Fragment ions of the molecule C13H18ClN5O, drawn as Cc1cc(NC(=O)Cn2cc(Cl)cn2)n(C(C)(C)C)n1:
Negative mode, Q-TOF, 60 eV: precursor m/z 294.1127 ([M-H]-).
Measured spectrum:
High, 30-100%: [100.9918 [C3H2ClN2-],122.0359 [C5H4N3O-]]
Mid, 5-30%: [96.0564 [C4H6N3-]]
Low, 0-5%: [106.0394 [C5H4N3-]]
CCS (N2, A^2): 172.9
